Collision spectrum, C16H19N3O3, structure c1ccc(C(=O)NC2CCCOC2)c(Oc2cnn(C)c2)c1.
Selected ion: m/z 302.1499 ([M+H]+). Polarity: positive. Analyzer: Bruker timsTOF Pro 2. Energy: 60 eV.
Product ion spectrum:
# mass/charge, Height
201.066, 19.9
174.055, 34.5
160.040, 44.3
159.032, 30.4
157.029, 13.6
156.046, 15.6
147.044, 82.1
146.061, 60.0
133.029, 100.0
121.029, 87.5
119.050, 26.8
118.066, 18.7
105.035, 76.9
104.050, 23.8
103.055, 15.4
101.039, 14.8
93.035, 14.4
91.055, 86.2
81.045, 18.4
77.039, 80.8
